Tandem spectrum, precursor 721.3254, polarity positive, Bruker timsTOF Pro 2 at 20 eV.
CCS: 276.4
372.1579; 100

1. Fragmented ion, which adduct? [2M+Na]+
2. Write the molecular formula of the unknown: C22H23NO3
